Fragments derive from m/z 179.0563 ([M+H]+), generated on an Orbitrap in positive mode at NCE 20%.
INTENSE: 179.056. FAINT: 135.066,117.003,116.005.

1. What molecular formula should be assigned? C7H6N4O2
2. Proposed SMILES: Cc1ccn2nc(C(=O)O)nc2n1
